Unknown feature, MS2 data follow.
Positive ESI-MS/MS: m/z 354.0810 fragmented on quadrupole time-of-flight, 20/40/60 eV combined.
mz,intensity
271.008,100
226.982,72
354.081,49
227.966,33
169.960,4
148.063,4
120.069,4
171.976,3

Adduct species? [M+H]+
Chemical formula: C15H20BrN3O2
Elucidated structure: Cc1c(Br)cc(C(=O)NCCN2CC=CCC2)c(=O)n1C
Annotated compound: 5-bromo-1,6-dimethyl-2-oxo-N-[2-(1,2,3,6-tetrahydropyridin-1-yl)ethyl]-1,2-dihydropyridine-3-carboxamide
